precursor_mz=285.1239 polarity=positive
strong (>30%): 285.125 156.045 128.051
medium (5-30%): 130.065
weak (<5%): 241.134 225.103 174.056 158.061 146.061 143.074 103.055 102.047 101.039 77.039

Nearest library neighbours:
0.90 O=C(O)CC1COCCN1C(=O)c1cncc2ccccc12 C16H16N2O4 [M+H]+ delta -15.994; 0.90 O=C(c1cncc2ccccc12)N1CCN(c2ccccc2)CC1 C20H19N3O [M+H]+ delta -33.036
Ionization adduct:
[M+H]+
Calculate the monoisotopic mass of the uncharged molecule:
284.1161
State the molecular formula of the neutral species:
C16H16N2O3
Which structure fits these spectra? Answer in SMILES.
O=C(O)CC1CCCN1C(=O)c1cncc2ccccc12
MS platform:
Bruker timsTOF Pro 2
Collision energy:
20/40/60 eV combined
Collision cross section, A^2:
164.7
